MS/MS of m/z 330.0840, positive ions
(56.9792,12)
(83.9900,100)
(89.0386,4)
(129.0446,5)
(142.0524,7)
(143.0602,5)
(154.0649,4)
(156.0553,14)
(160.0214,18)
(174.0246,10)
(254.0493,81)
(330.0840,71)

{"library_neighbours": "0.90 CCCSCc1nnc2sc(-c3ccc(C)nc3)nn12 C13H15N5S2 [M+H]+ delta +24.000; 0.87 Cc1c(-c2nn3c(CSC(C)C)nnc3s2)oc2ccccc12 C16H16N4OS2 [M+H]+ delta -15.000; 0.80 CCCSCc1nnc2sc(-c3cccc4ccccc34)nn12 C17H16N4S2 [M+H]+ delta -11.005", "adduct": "[M+H]+", "candidate_formulas": "C15H15N5S2 (-0.5 ppm), C16H21Cl2NS (-1.4 ppm), C10H18F2N3O3PS (-2.2 ppm), C12H22ClFNO2PS (-4.3 ppm); 37 CHNOPSFCl formulas within 5 ppm", "formula": "C15H15N5S2", "smiles": "c1(CSCCC)nnc2sc(-c3cc4ccccc4[nH]3)nn12", "instrument": "Orbitrap ID-X, MSn scans merged into one pseudo-MS2", "collision_energy": "NCE 20/30/40/60 merged"}
